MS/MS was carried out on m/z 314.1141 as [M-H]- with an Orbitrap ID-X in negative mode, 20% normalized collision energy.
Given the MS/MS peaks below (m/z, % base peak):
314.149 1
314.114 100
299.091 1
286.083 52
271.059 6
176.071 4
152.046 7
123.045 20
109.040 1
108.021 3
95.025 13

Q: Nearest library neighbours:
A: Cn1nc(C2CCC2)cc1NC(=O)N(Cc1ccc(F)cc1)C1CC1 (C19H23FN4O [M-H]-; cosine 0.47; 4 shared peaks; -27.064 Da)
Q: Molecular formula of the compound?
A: C16H17N3O4
Q: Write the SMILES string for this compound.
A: COc1ccc2c(c1)C(NC(=O)c1cnc(OC)nc1)CCO2
